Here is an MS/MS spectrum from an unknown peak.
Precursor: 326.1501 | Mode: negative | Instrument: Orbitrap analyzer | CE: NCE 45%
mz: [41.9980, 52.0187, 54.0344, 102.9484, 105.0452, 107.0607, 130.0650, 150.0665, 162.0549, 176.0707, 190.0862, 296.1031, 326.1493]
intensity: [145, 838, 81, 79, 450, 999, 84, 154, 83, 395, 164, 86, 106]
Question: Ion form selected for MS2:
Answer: [M-H]-
Question: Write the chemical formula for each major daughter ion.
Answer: 107.0607 C6H7N2-; 105.0452 C6H5N2-; 52.0187 C3H2N-
Question: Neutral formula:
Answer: C18H21N3O3
Question: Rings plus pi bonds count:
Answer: 10
Question: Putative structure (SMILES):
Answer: C1Cc2cc(OC)c(OC)cc2C1NC(=O)c1n[nH]c2c1CCC2
Question: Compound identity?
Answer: N-(5,6-dimethoxy-2,3-dihydro-1H-inden-1-yl)-1,4,5,6-tetrahydrocyclopenta[c]pyrazole-3-carboxamide
